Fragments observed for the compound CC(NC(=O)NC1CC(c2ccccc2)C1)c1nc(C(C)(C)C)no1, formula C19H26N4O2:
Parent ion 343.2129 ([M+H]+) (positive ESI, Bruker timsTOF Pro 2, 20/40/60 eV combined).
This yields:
343.213 (2, C19H27N4O2+), 196.108 (3, C9H14N3O2+), 170.129 (100, C8H16N3O+), 131.086 (25, C10H11+), 129.070 (5, C10H9+), 127.087 (28, C6H11N2O+), 116.062 (7, C9H8+), 115.055 (3, C9H7+), 91.055 (28, C7H7+)
Ion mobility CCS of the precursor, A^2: 281.2
